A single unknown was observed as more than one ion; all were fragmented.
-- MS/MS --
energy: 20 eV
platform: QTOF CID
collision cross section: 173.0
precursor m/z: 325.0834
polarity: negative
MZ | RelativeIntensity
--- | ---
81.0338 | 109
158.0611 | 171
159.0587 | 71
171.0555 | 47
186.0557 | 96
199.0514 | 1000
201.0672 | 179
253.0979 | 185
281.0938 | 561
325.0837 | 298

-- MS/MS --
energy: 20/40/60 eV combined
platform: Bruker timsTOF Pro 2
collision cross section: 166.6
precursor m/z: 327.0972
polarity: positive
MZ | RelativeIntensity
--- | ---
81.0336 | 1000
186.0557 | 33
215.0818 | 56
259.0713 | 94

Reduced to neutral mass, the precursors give 326.0907 from 325.0834 as [M-H]-; 326.0899 from 327.0972 as [M+H]+.
{"formula": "C17H14N2O5", "fragments": "from the [M-H]- precursor, 281.0938 C16H13N2O3-; 253.0979 C15H13N2O2-; 201.0672 C11H9N2O2-; 199.0514 C11H7N2O2-; 158.0611 C10H8NO-", "smiles": "O=C1c2ccccc2N2C(=O)CCC2(C(=O)O)N1Cc1ccco1", "name": "4-[(furan-2-yl)methyl]-1,5-dioxo-1H,2H,3H,3aH,4H,5H-pyrrolo[1,2-a]quinazoline-3a-carboxylic acid"}
